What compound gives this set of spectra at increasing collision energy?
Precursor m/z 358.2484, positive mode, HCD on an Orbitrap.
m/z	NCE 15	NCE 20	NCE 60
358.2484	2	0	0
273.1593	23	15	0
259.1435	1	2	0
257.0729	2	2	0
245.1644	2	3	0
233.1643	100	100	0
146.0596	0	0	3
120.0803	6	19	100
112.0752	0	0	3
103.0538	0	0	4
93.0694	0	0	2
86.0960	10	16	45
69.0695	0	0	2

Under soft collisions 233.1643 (C14H21N2O+) leads; under hard collisions 120.0803 (C8H10N+) leads.
Adduct	[M+H]+
Fragments	273.1593 C16H21N2O2+, 233.1643 C14H21N2O+, 120.0803 C8H10N+, 86.0960 C5H12N+
Formula	C21H31N3O2
Smiles	O=C(NC1CCCCC1)NC(Cc1ccccc1)C(=O)N1CCCCC1
